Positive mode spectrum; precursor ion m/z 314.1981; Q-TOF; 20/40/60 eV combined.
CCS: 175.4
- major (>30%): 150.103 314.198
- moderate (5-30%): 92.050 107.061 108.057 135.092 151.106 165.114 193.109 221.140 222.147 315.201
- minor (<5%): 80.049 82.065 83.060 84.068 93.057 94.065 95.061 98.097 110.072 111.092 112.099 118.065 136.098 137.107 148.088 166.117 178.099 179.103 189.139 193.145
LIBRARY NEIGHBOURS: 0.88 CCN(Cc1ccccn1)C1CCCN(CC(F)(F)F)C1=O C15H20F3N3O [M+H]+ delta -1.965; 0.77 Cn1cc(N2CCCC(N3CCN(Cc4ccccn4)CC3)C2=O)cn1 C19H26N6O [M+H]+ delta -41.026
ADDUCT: [M+H]+
NEUTRAL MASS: 313.1903
CANDIDATE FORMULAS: C17H23N5O (+1.8 ppm), C16H27NO5 (+6.1 ppm), C14H29F2NO2S (+6.8 ppm); 17 CHNOPSFCl formulas within 10 ppm
FORMULA: C17H23N5O
PRECURSOR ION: C17H24N5O+
FRAGMENTS: 150.103 C8H12N3+; 135.092 C8H11N2+; 107.061 C6H7N2+
RDBE: 9
SMILES: CCN(Cc1ccccn1)C1CCCN(c2cnn(C)c2)C1=O
